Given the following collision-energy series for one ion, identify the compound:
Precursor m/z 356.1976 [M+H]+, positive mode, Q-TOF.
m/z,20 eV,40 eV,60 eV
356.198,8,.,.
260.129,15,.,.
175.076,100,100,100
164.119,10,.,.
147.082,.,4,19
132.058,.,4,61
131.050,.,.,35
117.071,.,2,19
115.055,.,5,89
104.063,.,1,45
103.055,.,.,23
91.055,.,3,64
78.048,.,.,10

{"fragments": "260.129 C15H18NO3+, 175.076 C11H11O2+, 147.082 C10H11O+, 132.058 C7H6N3+, 131.050 C9H7O+, 117.071 C9H9+, 115.055 C9H7+, 104.063 C8H8+", "formula": "C20H25N3O3", "smiles": "COc1ccc(C(=O)NC2CCOC2c2cnn(C)c2C)cc1C1CC1"}
